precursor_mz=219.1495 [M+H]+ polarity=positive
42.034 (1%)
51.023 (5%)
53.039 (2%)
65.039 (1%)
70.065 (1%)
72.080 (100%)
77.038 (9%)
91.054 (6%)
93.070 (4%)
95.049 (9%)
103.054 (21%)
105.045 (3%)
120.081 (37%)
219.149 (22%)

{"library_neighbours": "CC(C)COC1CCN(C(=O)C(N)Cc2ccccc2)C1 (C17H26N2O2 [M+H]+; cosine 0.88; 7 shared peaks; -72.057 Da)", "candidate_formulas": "C13H18N2O (+1.4 ppm), C10H19FN2O2 (-3.8 ppm)", "formula": "C13H18N2O", "precursor_ion": "C13H19N2O+", "smiles": "CN1C(=O)C(Cc2ccccc2)NC1(C)C", "instrument": "Orbitrap ID-X, MSn scans merged into one pseudo-MS2", "collision_energy": "NCE 15/20/40/60 merged"}
